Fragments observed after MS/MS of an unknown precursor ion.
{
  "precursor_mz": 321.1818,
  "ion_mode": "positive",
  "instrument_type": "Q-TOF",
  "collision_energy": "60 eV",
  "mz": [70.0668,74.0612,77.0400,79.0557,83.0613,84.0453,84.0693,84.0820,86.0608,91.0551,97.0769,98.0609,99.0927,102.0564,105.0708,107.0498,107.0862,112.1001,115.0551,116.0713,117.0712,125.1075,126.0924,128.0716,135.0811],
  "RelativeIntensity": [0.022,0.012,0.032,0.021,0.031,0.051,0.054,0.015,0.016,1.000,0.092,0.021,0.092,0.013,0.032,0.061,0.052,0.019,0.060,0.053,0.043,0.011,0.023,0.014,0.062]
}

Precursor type [M+H]+; M(neutral) = 321.1818 - 1.0073 = 320.1745 Da.
Formula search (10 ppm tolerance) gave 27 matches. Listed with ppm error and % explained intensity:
C10H24N8O2S +0.7 ppm, 93%
C17H24N2O4 +2.9 ppm, 99%
C15H21FN6O -4.9 ppm, 95%
C11H25N6O3P +6.1 ppm, 93%
Unlike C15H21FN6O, C17H24N2O4 can explain m/z 116.0713, namely as C5H10NO2+.
Of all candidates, C17H24N2O4 explains the product ions best (+2.9 ppm, RDBE 7).
Peak-by-peak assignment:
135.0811 C9H11O+, loss of C8H14N2O3
115.0551 C9H7+, loss of C8H18N2O4
107.0498 C7H7O+, loss of C10H18N2O3
99.0927 C5H11N2+, loss of C12H14O4
97.0769 C5H9N2+, loss of C12H16O4
91.0551 C7H7+, loss of C10H18N2O4
84.0693 C4H8N2+, loss of C13H17O4
Here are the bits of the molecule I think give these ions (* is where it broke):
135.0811 *C(C)Oc1ccccc1C
107.0498 *Oc1ccccc1C
99.0927 *CN1CCN(*)CC1
97.0769 *CN1CCN(*)CC1
The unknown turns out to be 3-{4-[2-(2-methylphenoxy)propanoyl]piperazin-1-yl}propanoic acid; its formula is C17H24N2O4 and its SMILES is Cc1ccccc1OC(C)C(=O)N1CCN(CCC(=O)O)CC1.
